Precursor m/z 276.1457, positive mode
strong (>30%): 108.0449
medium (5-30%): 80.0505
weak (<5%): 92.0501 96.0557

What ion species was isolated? [M+H]+
State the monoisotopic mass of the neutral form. 275.1382
Give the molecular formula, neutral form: C13H17N5O2
Which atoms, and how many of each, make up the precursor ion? C13H18N5O2+
Which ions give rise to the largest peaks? 108.0449 C6H6NO+, 80.0505 C5H6N+
Inferred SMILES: COC1CN(C(=O)c2cccn2C)CC1c1c[nH]nn1
Record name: 4-[(3S,4S)-4-methoxy-1-(1-methyl-1H-pyrrole-2-carbonyl)pyrrolidin-3-yl]-1H-1,2,3-triazole
Instrument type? Bruker timsTOF Pro 2
Collision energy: 40 eV
CCS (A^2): 159.8
